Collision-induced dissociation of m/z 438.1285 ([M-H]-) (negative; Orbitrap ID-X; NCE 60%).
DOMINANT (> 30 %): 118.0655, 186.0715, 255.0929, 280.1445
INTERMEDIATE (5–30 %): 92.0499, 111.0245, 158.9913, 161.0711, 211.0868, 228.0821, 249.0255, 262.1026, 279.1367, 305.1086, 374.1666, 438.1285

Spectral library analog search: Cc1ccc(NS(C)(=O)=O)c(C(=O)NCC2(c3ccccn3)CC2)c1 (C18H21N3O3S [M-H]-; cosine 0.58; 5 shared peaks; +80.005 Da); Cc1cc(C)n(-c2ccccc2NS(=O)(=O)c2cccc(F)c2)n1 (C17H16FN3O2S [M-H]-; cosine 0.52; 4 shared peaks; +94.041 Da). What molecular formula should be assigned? C23H22FN3O3S. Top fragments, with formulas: 280.1445 C17H18N3O-; 161.0711 C9H9N2O-; 118.0655 C8H8N-; 92.0499 C6H6N-. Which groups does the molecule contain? amide, aniline nitrogen, sulfonamide, benzene ring, piperazine, aryl fluoride. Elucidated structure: O=C(c1cccc(NS(=O)(=O)c2cccc(F)c2)c1)N1CCN(c2ccccc2)CC1.
